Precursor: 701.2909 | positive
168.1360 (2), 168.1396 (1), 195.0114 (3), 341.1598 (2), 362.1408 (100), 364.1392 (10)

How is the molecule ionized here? [2M+Na]+
Determine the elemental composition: C17H25NO4S
Assigned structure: CN(C(=O)CCCOc1ccc(S(C)(=O)=O)cc1)C1CCCC1
Instrument: Bruker timsTOF Pro 2
CE: 40 eV
CCS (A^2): 241.1
